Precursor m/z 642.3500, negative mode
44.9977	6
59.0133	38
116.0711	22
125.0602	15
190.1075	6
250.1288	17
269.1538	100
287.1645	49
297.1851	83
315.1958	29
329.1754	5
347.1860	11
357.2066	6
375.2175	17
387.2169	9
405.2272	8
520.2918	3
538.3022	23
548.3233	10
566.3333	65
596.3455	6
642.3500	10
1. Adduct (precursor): [M+HCOO]-
2. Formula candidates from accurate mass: C31H51NO10 (+0.8 ppm), C26H51ClF2N7O2P (+3.3 ppm), C25H44F5N9O2 (-3.4 ppm); 113 CHNOPSFCl formulas within 5 ppm
3. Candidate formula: C31H51NO10
4. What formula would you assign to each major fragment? 566.3333 C30H48NO9-; 315.1958 C20H27O3-; 59.0133 C2H3O2-
5. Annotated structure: CCC1OC(=O)CC(O)C(C)C(OC2OC(C)C(O)C(N(C)C)C2O)C(CC=O)CC(C)C(=O)C=CC(C)=CC1CO
6. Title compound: Mycaminosyltylonolide
7. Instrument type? Orbitrap ID-X
8. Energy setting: NCE 15%
